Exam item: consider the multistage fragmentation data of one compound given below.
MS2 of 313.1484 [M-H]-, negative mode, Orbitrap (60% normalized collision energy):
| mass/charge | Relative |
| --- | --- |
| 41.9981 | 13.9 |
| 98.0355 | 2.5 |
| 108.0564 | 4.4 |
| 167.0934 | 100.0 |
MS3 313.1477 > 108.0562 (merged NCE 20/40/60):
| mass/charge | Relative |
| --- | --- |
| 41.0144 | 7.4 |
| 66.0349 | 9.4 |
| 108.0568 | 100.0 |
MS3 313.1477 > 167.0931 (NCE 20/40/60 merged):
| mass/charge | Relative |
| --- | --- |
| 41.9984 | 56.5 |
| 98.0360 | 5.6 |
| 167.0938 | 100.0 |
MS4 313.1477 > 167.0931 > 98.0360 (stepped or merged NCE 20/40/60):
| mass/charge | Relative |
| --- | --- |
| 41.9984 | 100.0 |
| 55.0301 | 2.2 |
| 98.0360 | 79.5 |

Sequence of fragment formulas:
C14H19F2N4O2- -(C9H13F2NO2)-> C5H6N3-
C14H19F2N4O2- -(C7H8F2O)-> C7H11N4O- -(C4H7N)-> C3H4N3O-
formula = C14H20F2N4O2
smiles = O=C(C1CCC(F)(F)CC1)N1CCCC(c2nc(=O)[nH][nH]2)C1
